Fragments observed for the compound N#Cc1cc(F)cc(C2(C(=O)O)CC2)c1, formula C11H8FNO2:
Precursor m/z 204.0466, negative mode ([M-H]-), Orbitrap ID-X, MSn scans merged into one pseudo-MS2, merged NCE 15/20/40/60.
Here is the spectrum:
mz = [204.0467, 162.0359, 160.0566, 158.0410, 144.0253, 140.0505, 138.0348, 120.0255, 114.0349, 100.0193, 74.0035, 50.0034]
I = [0.03, 0.16, 1.00, 0.26, 0.03, 0.21, 0.06, 0.26, 0.06, 0.17, 0.09, 0.09]
assignment = ["C11H7FNO2-", "C9H5FNO-", "C10H7FN-", "C10H5FN-", "C9H3FN-", "C10H6N-", "C10H4N-", "C7H3FN-", "C8H4N-", "C7H2N-", "", ""]
